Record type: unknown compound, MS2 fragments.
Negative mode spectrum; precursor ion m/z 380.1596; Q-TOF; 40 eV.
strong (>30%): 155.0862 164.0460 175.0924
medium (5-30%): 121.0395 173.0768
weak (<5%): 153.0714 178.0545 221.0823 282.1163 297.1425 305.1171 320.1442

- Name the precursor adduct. [M-H]-
- Write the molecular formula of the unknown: C19H22F3N3O2
- Please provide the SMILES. Cc1cc(C)c(CC(C(=O)Nc2cc(C(N)=O)n(C)c2)C(F)(F)F)c(C)c1
